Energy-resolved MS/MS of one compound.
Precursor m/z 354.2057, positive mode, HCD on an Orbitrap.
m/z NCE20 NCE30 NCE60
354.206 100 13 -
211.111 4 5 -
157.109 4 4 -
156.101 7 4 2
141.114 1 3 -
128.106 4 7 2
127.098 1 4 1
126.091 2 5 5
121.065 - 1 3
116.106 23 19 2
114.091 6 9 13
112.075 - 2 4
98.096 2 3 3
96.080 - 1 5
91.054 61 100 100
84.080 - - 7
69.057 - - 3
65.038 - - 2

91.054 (C7H7+) becomes the base peak at high energy, while 354.206 (C22H28NO3+) holds that role at low energy.
- What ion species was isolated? [M+H]+
- Provide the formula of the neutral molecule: C22H27NO3
- Structure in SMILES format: Cc1ccccc1OCC(=O)N1CCCC(COCc2ccccc2)C1
